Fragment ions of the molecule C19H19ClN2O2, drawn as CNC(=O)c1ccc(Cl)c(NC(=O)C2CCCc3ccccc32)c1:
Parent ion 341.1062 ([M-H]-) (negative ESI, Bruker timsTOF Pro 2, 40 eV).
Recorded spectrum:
(90.034, 5) (C6H4N-)
(126.011, 2) (C6H5ClN-)
(147.057, 3) (C8H7N2O-)
(151.991, 100) (C7H3ClNO-)
(183.034, 15) (C8H8ClN2O-)
(209.012, 14) (C9H6ClN2O2-)
CCS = 185.7
